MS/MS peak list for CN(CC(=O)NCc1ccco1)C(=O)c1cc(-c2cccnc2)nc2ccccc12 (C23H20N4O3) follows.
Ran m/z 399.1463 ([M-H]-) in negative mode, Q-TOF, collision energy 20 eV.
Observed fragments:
strong (>30%): 193.0622 205.0779
medium (5-30%): 138.0557 178.0378 276.1158 399.1464
weak (<5%): 274.0983 328.1076
